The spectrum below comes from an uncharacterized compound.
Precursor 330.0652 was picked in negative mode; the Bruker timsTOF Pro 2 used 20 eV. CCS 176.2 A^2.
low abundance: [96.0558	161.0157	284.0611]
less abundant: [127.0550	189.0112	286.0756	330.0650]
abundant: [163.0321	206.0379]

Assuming [M-H]-, subtracting the adduct gives 330.0652 + 1.0073 = 331.0725 Da for the neutral.
Taking C16H14ClN3O3 from the 74 candidates at 10 ppm (+0.3 ppm error, RDBE 11).
Assigned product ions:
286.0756 C15H13ClN3O-, loss of carbon dioxide (CO2)
206.0379 C11H9ClNO-, loss of C5H4N2O2
189.0112 C11H6ClO-, loss of C5H7N3O2
163.0321 C10H8Cl-, loss of C6H5N3O3
127.0550 C10H7-, loss of C6H6ClN3O3
Fragment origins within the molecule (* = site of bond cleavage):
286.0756 *Cn1ccc(NC(=O)C2C3Cc4c(Cl)cccc4C32)n1
206.0379 *NC(=O)C1C2Cc3c(Cl)cccc3C21
189.0112 *C(=O)C1C2Cc3c(Cl)cccc3C21
163.0321 *C1C2Cc3c(Cl)cccc3C12
We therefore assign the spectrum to O=C(O)Cn1ccc(NC(=O)C2C3Cc4c(Cl)cccc4C32)n1, a compound of formula C16H14ClN3O3.
